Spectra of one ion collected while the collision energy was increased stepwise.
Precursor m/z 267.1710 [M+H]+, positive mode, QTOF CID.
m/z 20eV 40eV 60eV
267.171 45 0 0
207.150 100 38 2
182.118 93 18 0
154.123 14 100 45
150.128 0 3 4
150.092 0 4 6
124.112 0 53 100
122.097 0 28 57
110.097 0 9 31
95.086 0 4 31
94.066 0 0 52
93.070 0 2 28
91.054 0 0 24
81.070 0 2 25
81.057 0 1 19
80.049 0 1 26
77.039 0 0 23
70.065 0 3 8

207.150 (C12H19N2O+) dominates at low energy and 124.112 (C8H14N+) at high energy.
- Fragment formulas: 207.150 C12H19N2O+, 182.118 C10H16NO2+, 154.123 C9H16NO+, 124.112 C8H14N+, 122.097 C8H12N+, 110.097 C7H12N+, 95.086 C7H11+, 94.066 C6H8N+
- Formula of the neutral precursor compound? C14H22N2O3
- SMILES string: C(=O)(OC)C1C2CCCC2CN1CC(=O)NC1CC1
- Any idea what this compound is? methyl 2-[(cyclopropylcarbamoyl)methyl]-octahydrocyclopenta[c]pyrrole-1-carboxylate
